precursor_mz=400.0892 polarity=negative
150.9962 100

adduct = [M-H]-
candidate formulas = C20H20ClN3O2S (0.0 ppm), C15H23ClF3N3S2 (-2.3 ppm), C15H14F3N5O5 (+4.4 ppm); 95 CHNOPSFCl formulas within 5 ppm
formula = C20H20ClN3O2S
fragments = 150.9962 C8H4ClO-
smiles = O=C(NCCn1cnc2ccsc2c1=O)C1(c2ccc(Cl)cc2)CCCC1
instrument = Orbitrap ID-X
collision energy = NCE 30%
